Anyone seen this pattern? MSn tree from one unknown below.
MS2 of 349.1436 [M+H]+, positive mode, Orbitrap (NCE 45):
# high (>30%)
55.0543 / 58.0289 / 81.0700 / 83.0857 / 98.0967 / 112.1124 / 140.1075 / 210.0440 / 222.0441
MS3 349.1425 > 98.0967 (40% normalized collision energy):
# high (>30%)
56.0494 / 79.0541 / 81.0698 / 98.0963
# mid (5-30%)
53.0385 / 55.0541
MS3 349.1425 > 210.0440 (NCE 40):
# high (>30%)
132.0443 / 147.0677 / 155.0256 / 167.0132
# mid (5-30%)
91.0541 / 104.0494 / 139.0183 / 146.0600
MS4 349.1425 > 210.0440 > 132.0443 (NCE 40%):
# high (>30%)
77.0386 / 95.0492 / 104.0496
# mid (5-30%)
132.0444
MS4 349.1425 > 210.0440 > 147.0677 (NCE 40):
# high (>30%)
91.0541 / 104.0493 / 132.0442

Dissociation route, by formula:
C17H22ClN4O2+ -(C11H10ClN3O2)-> C6H12N+
C17H22ClN4O2+ -(C8H13NO)-> C9H9ClN3O+
Formula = C17H21ClN4O2
Name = 2-[4-(4-chloro-3-methoxyphenyl)-1H-1,2,3-triazol-1-yl]-N-cyclohexylacetamide
Smiles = COc1cc(-c2cn(CC(=O)NC3CCCCC3)nn2)ccc1Cl
